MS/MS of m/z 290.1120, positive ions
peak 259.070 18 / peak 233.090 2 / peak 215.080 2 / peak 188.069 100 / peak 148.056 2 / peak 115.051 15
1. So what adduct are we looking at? [M+H]+
2. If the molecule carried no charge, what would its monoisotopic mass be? 289.1038
3. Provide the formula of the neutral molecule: C12H14F3N3O2
4. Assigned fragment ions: 259.070 C11H10F3N2O2+, 188.069 C9H9F3N+, 115.051 C4H7N2O2+
5. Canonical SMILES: c1cccc(NCC(=O)NC(=O)NC)c1CC(F)(F)F
6. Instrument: Bruker timsTOF Pro 2
7. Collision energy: 20 eV
8. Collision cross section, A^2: 161.8
